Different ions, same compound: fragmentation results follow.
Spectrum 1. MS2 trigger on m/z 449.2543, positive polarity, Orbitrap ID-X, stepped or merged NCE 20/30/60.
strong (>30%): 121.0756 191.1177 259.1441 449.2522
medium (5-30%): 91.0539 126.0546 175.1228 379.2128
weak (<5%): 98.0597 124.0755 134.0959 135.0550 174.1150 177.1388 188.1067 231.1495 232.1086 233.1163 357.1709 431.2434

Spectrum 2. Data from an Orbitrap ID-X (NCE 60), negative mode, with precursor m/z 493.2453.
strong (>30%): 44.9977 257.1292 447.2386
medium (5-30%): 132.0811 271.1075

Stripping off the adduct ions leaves 448.2470 from 449.2543 as [M+H]+, 448.2471 from 493.2453 as [M+HCOO]-.
{"formula": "C26H32N4O3", "fragments": "from the [M+H]+ precursor, 259.1441 C15H19N2O2+; 191.1177 C11H15N2O+; 126.0546 C6H8NO2+; 121.0756 C7H9N2+; 91.0539 C7H7+", "name": "2-METHYL-N-(3-{4-[4-(3-METHYLPHENYL)PIPERAZINE-1-CARBONYL]-2-OXOPYRROLIDIN-1-YL}PHENYL)PROPANAMIDE", "smiles": "Cc1cccc(N2CCN(C(=O)C3CC(=O)N(c4cccc(NC(=O)C(C)C)c4)C3)CC2)c1"}
